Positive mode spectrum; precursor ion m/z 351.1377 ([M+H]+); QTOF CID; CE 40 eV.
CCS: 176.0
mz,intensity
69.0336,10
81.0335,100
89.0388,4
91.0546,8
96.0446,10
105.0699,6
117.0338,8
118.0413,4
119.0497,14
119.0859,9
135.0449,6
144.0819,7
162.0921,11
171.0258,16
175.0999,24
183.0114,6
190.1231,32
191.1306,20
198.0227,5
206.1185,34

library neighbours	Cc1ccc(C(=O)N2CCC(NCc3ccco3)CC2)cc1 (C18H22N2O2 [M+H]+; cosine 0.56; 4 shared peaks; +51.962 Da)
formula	C17H22N2O4S
precursor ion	C17H23N2O4S+
rdbe	8
smiles	CCN(CC)C(=O)c1cc(S(=O)(=O)NCc2ccco2)ccc1C
name	N,N-diethyl-5-{[(furan-2-yl)methyl]sulfamoyl}-2-methylbenzamide
